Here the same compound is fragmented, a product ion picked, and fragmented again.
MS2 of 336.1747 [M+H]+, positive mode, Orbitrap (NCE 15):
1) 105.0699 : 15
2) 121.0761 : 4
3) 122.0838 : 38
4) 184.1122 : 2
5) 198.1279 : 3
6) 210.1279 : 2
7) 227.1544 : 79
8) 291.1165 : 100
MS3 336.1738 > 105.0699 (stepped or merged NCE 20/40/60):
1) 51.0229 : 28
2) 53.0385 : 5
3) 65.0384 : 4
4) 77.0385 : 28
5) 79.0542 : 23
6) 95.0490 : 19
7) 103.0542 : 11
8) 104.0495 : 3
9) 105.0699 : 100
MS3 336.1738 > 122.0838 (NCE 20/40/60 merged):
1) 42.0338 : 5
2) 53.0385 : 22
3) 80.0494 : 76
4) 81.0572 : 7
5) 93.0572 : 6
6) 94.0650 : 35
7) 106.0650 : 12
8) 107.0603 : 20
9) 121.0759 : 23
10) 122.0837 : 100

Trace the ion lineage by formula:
C17H26N3O2S+ -(C9H17N3O2S)-> C8H9+
C17H26N3O2S+ -(C10H16NO2S)-> C7H10N2+
Question: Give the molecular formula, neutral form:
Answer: C17H25N3O2S
Question: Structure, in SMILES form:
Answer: Cc1cccc(CS(=O)(=O)NCC(c2cccn2C)N(C)C)c1
